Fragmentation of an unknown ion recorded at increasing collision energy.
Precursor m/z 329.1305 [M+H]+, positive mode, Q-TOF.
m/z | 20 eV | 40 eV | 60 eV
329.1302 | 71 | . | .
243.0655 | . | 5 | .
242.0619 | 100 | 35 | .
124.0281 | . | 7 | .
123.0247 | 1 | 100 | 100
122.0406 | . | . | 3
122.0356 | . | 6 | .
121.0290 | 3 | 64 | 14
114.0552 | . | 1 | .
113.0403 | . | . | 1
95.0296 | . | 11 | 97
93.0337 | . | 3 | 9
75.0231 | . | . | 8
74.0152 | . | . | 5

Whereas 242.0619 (C14H9FNO2+) is the most intense fragment under gentle conditions, 123.0247 (C7H4FO+) prevails under harsh ones.
Fragments	242.0619 C14H9FNO2+; 123.0247 C7H4FO+; 95.0296 C6H4F+
Formula	C18H17FN2O3
Name	3-fluoro-N-[4-(morpholine-4-carbonyl)phenyl]benzamide
Smiles	c1cc(F)cc(C(=O)Nc2ccc(C(=O)N3CCOCC3)cc2)c1
